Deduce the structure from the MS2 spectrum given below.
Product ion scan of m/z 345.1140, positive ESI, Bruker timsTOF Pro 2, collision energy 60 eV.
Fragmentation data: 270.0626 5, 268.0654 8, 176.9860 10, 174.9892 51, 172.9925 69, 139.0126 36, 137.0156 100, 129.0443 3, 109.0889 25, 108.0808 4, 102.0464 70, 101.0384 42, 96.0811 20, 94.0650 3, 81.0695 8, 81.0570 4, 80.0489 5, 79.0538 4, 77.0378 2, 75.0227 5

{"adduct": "[M+H]+", "formula": "C16H22Cl2N2O2", "smiles": "CNC(=O)CC1(O)CCCN(CCc2c(Cl)cccc2Cl)C1", "name": "2-{1-[2-(2,6-dichlorophenyl)ethyl]-3-hydroxypiperidin-3-yl}-N-methylacetamide"}
